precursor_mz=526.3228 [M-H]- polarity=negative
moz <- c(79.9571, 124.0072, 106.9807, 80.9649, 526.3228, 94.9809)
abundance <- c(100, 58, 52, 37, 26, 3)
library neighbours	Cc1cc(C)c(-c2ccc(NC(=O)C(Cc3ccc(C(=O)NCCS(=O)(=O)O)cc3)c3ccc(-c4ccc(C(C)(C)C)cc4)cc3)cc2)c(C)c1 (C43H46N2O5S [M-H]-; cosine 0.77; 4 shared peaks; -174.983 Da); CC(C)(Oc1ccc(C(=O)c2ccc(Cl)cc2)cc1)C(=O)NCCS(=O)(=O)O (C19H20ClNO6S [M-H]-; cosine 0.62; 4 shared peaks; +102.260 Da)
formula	C28H49NO6S
fragments	124.0072 C2H6NO3S-, 106.9807 C2H3O3S-, 79.9571 O3S-
diagnostic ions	124.0072 = taurine, 79.9571 = SO3 radical anion
name	Tauro-Obeticholic acid
smiles	CCC1C(O)C2C3CCC(C(C)CCC(=O)NCCS(=O)(=O)O)C3(C)CCC2C2(C)CCC(O)CC12
instrument	Orbitrap ID-X
collision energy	NCE 75%
